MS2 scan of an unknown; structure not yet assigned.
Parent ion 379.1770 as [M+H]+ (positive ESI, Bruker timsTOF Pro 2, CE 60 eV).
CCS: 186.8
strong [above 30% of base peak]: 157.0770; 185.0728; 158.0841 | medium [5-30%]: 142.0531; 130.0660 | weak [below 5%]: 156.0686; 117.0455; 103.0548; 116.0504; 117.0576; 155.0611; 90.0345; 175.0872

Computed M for [M+H]+: 379.1770 - 1.0073 = 378.1697
Searched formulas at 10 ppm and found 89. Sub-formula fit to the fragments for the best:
C14H22N10OS -0.4 ppm, 100%
C21H22N4O3 +1.4 ppm, 100%
C18H23FN4O4 -1.6 ppm, 100%
Equal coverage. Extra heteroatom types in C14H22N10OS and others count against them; C21H22N4O3 stands (+1.4 ppm, RDBE 13).
Observed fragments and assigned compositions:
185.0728 C11H9N2O+, loss of C10H14N2O2
158.0841 C10H10N2+, loss of C11H13N2O3
157.0770 C10H9N2+, loss of C11H14N2O3
156.0686 C10H8N2+, loss of C11H15N2O3
142.0531 C9H6N2+, loss of C12H17N2O3
130.0660 C9H8N+, loss of C12H15N3O3
117.0455 C7H5N2+, loss of C14H18N2O3
Pretty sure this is c1cc(NC(=O)c2ccc3nc(C)c(C)nc3c2)ccc1OCC(=O)NCC - formula checks out as C21H22N4O3.
